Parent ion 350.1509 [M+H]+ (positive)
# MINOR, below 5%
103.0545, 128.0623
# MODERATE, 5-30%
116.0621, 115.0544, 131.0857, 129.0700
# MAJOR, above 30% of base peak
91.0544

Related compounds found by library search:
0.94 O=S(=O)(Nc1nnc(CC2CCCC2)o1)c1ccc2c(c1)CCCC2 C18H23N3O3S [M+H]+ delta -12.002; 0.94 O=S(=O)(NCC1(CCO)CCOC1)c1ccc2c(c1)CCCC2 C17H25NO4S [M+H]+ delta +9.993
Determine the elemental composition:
C20H19N3O3
Canonical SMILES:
O=C(COc1ccccc1-c1nnco1)NC(c1ccccc1)C1CC1
Title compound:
N-[cyclopropyl(phenyl)methyl]-2-[2-(1,3,4-oxadiazol-2-yl)phenoxy]acetamide
Instrument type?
Bruker timsTOF Pro 2
Which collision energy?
60 eV
Collision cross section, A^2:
176.5
